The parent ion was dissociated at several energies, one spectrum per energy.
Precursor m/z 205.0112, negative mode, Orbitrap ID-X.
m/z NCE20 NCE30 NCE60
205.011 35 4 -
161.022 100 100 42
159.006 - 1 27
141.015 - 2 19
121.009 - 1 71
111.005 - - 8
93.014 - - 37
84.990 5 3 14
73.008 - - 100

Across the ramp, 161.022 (C7H4F3O-) is the base peak at the low end and 73.008 (C6H-) at the high end.
1. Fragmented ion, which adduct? [M-H]-
2. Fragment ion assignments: 161.022 C7H4F3O-; 159.006 C7H2F3O-; 141.015 C7H3F2O-; 121.009 C7H2FO-; 73.008 C6H-
3. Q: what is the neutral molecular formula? C8H5F3O3
4. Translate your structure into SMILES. O=C(O)c1cc(O)cc(C(F)(F)F)c1
